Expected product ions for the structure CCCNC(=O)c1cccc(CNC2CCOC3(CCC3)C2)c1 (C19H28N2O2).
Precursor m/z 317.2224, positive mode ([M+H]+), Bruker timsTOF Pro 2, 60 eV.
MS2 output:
65.0385(6)
77.0384(4)
79.0541(3)
90.0462(3)
91.0544(100)
106.0649(4)
119.0495(66)
134.0601(5)
